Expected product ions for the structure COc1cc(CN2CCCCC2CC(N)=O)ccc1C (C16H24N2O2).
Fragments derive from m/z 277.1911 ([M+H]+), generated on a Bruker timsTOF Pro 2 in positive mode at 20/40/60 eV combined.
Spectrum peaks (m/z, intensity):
Ion m/z:
135.0810 218.1544 277.1917 77.0386 120.0575 105.0703 91.0547 103.0546 79.0543
I:
1.00 0.47 0.15 0.14 0.12 0.12 0.11 0.10 0.07
Ion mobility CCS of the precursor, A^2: 167.3
